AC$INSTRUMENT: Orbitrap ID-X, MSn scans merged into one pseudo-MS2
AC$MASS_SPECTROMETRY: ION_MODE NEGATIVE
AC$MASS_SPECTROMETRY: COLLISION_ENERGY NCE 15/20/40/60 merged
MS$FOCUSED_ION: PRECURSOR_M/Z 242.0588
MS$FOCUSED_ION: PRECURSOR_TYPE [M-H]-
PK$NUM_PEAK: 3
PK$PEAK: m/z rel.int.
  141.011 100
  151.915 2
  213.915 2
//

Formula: C11H14ClNO3
Precursor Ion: C11H13ClNO3-
Class: Benzenoids / Phenol ethers
Name: Droxinostat
Smiles: Cc1cc(Cl)ccc1OCCCC(=O)NO
